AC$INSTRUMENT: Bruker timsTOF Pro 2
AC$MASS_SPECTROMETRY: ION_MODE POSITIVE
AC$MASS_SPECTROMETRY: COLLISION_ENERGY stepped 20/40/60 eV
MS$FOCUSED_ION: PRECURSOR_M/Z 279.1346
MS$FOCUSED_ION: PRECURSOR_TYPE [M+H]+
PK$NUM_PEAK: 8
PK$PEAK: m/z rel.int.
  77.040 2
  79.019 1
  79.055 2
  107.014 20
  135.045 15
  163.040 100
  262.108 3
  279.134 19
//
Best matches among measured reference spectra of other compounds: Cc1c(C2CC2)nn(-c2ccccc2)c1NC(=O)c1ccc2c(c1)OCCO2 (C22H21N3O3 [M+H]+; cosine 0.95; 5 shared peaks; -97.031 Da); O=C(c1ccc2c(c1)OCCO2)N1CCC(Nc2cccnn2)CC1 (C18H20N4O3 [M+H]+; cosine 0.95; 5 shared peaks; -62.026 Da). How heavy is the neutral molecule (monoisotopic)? 278.1267. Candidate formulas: C14H18N2O4 (+2.4 ppm), C15H14N6 (-2.4 ppm), C12H23O5P (-3.5 ppm), C9H19ClN6O2 (+5.5 ppm), C12H15FN6O (-6.5 ppm); 20 CHNOPSFCl formulas within 10 ppm. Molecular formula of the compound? C14H18N2O4. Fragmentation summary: 262.108 C14H16NO4+, 163.040 C9H7O3+, 135.045 C8H7O2+, 107.014 C6H3O2+. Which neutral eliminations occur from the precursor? H3N (ammonia) to 262.108. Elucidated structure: NCC1CN(C(=O)c2ccc3c(c2)OCCO3)CCO1. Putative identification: 1-[4-(2,3-dihydro-1,4-benzodioxine-6-carbonyl)morpholin-2-yl]methanamine.
